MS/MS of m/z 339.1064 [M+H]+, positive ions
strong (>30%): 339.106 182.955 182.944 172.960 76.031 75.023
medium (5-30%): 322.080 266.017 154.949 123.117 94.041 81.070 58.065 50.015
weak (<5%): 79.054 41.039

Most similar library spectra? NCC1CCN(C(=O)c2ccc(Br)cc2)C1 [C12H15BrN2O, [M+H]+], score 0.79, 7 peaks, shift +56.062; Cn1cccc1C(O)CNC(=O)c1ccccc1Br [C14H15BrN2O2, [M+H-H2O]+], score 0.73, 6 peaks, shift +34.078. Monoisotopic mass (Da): 338.0994. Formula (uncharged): C16H23BrN2O. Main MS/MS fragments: 182.944 C7H4BrO+, 154.949 C6H4Br+, 94.041 C6H6O+, 76.031 C6H4+, 75.023 C6H3+. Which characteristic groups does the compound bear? amide; secondary amine; benzene ring; piperidine; aryl bromide. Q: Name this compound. 3-bromo-N-(2,2,6,6-tetramethylpiperidin-4-yl)benzamide. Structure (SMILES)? c1ccc(C(=O)NC2CC(C)(C)NC(C)(C)C2)cc1Br. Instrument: Orbitrap ID-X, MSn scans merged into one pseudo-MS2. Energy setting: merged NCE 20/30/40/60.
